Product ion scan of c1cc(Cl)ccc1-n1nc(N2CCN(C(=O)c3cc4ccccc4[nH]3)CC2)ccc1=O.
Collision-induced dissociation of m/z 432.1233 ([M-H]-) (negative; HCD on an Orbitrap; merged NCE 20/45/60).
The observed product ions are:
432.1224: 100% (C23H19ClN5O2-)
363.0644: 17%
320.0587: 10%
292.0634: 36%
246.0430: 8%
221.0112: 18%
220.0272: 36%
205.0161: 9%
193.0165: 10%
185.0709: 68% (C11H9N2O-)
167.0604: 9% (C11H7N2-)
167.0009: 9%
138.9949: 8%
126.0107: 15%
116.0499: 96% (C8H6N-)
41.9980: 29% (CNO-)
